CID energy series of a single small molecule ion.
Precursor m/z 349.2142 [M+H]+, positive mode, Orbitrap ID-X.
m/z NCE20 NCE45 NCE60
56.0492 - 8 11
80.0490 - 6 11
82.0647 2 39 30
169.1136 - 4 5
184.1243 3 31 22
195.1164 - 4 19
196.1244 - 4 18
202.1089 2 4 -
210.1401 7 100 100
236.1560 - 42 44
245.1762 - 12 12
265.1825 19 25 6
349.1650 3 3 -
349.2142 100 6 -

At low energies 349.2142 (C17H26FN6O+) dominates the spectrum; 210.1401 (C11H17FN3+) does so at high energies.
- Assigned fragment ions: 265.1825 C14H22FN4+; 245.1762 C14H21N4+; 236.1560 C13H19FN3+; 210.1401 C11H17FN3+; 196.1244 C10H15FN3+; 184.1243 C9H15FN3+; 82.0647 C5H8N+; 80.0490 C5H6N+
- Which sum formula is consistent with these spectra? C17H25FN6O
- Molecular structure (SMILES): Cc1nc(CN2CCN(c3nc(C(C)(C)C)nc(C)c3F)CC2)no1
- Assigned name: 2-tert-butyl-5-fluoro-4-methyl-6-{4-[(5-methyl-1,2,4-oxadiazol-3-yl)methyl]piperazin-1-yl}pyrimidine
